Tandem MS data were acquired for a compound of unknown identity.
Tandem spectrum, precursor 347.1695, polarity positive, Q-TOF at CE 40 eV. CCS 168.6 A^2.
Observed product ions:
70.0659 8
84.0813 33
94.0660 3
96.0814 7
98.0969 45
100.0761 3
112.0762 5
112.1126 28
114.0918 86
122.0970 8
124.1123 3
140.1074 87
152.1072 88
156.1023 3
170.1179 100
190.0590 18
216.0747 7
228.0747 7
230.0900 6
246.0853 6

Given [M+H]+, one obtains M = 347.1695 - 1.0073 = 346.1622 Da.
Q: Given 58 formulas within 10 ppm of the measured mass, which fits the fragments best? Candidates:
C15H21F3N4O2 +1.6 ppm, 100%
C13H18N10O2 +2.3 ppm, 100%
C11H23N8O3P -2.5 ppm, 100%
C12H22N6O6 +6.2 ppm, 100%
Explained-intensity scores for C15H21F3N4O2 and C13H18N10O2 are indistinguishable; the molecular formula is C15H21F3N4O2 (+1.6 ppm, RDBE 6).
Product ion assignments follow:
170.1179 C9H16NO2+, loss of C6H6F3N3
152.1072 C9H14NO+, loss of C6H8F3N3O
140.1074 C8H14NO+, loss of C7H8F3N3O
114.0918 C6H12NO+, loss of C9H10F3N3O
112.1126 C7H14N+, loss of C8H8F3N3O2
98.0969 C6H12N+, loss of C9H10F3N3O2
84.0813 C5H10N+, loss of C10H12F3N3O2
Substructures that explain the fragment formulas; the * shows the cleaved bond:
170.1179 *CC1(CO)COCC2CCCN21
152.1072 *CC1(C*)COCC2CCCN21
114.0918 *COCC1CCCN1*
84.0813 *CC1CCCN1*
Confirmed: Cc1cc(C(F)(F)F)nc(NCC2(CO)COCC3CCCN32)n1 (C15H21F3N4O2).
